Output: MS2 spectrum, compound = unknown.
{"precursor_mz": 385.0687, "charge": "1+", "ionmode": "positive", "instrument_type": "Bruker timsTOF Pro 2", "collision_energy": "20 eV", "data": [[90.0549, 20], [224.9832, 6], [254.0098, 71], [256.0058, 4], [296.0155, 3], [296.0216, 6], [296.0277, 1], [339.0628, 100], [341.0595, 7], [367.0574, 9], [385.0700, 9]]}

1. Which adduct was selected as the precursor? [M+H]+
2. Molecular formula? C13H15F3N2O6S
3. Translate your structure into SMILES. CC(NC(=O)CCNS(=O)(=O)c1ccc(OC(F)(F)F)cc1)C(=O)O
4. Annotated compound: (2S)-2-{3-[4-(trifluoromethoxy)benzenesulfonamido]propanamido}propanoic acid
